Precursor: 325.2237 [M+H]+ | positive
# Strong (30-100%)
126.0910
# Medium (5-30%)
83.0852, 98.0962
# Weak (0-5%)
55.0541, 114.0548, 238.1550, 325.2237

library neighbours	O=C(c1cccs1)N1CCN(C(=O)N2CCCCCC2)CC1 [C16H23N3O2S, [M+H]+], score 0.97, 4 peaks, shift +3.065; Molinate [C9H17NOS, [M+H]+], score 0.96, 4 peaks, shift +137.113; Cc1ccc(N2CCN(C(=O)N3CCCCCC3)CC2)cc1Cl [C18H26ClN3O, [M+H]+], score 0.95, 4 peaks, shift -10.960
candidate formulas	C16H28N4O3 (+0.9 ppm), C13H29FN4O4 (-2.7 ppm), C10H29N8O2P (+4.1 ppm); 9 CHNOPSFCl formulas within 5 ppm
formula	C16H28N4O3
smiles	O=C(N1CCCCCC1)N1CCN(C(=O)N2CCOCC2)CC1
name	1-{[4-(4-morpholinylcarbonyl)-1-piperazinyl]carbonyl}azepane
instrument	Orbitrap ID-X
collision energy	NCE 30
